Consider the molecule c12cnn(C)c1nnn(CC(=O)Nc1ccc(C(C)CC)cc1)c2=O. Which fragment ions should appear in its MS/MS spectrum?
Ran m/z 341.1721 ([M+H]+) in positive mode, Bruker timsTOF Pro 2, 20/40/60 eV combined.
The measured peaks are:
big peaks: 200.082, 192.052 [C7H6N5O2+], 164.057 [C6H6N5O+], 109.040 | mid-size peaks: 256.144, 226.096, 136.051, 107.024, 82.029, 81.045, 81.021, 79.030
